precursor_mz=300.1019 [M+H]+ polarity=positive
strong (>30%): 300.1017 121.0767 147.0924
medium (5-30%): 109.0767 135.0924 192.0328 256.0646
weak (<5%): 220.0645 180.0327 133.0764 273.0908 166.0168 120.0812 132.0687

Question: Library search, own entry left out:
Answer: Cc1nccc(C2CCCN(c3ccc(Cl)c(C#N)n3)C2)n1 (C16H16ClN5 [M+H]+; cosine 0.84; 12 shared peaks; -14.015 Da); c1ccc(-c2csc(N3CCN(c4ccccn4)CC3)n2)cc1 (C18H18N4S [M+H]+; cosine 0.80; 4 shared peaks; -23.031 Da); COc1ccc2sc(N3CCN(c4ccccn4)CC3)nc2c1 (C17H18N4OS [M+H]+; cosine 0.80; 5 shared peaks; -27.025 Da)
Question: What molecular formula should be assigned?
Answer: C15H14ClN5
Question: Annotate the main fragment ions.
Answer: 256.0646 C14H11ClN3+; 220.0645 C11H11ClN3+; 192.0328 C9H7ClN3+; 180.0327 C8H7ClN3+; 147.0924 C9H11N2+; 135.0924 C8H11N2+; 121.0767 C7H9N2+; 109.0767 C6H9N2+
Question: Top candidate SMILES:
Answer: N#Cc1nc(N2CCCC(c3ccncn3)C2)ccc1Cl
Question: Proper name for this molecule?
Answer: 3-chloro-6-[3-(pyrimidin-4-yl)piperidin-1-yl]pyridine-2-carbonitrile
Question: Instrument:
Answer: Bruker timsTOF Pro 2
Question: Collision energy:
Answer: 20 eV
Question: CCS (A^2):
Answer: 163.8
